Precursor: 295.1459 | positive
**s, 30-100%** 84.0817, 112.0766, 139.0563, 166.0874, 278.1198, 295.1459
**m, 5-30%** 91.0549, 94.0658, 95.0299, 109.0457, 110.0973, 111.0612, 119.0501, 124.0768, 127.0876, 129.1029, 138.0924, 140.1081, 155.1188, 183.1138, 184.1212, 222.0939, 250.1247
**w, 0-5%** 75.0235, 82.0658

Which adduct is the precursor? [M+H]+. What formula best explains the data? C15H19FN2O3. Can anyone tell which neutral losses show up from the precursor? H3N (ammonia) to 278.1198. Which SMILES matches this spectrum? CC(Oc1ccc(F)cc1)C(=O)N1CCCC(C(N)=O)C1. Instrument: Bruker timsTOF Pro 2. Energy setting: 20/40/60 eV combined. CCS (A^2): 165.4.
